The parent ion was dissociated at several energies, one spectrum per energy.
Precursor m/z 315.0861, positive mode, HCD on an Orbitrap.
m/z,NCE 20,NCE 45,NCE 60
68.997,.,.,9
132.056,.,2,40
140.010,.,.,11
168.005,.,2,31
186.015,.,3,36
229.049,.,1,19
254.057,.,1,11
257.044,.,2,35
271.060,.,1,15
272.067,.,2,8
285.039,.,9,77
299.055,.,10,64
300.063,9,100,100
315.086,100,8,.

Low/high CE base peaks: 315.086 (C17H15O6+) / 300.063 (C16H12O6+).
Which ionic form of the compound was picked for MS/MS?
[M+H]+
Provide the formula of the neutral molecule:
C17H14O6
Superclass/class:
Phenylpropanoids and polyketides / Isoflavonoids
What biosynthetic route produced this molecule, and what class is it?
Shikimates and Phenylpropanoids > Isoflavonoids
Deduced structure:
COc1c(O)cc2occ(-c3ccc(OC)cc3)c(=O)c2c1O
Known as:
Irisolidone
Anyone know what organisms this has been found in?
Pueraria montana, Iris tingitana and 6 more
